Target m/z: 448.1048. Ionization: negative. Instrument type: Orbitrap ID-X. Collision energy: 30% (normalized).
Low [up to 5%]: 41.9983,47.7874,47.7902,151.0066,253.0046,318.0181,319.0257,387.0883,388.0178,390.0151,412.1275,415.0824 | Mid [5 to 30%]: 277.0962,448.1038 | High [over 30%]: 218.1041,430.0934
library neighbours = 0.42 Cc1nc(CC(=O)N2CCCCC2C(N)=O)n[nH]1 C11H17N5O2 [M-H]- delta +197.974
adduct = [M-H]-
formula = C19H21Cl2N7O2
fragments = 430.0934 C19H18Cl2N7O-, 415.0824 C19H17Cl2N6O-
neutral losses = H2O (water) to 430.0934
smiles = O=C(CCCCCn1cc(Nc2ncc(Cl)c(Nc3ccc(Cl)cc3)n2)cn1)NO
name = JAK/HDAC-IN-1
